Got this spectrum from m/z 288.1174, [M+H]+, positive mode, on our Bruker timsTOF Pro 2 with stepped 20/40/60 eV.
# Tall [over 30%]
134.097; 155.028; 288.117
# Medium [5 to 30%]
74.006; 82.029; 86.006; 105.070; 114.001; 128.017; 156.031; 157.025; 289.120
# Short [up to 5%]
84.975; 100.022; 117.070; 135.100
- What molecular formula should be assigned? C15H17N3OS
- Annotated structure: CNc1snc(C)c1C(=O)N1CCc2ccccc2C1
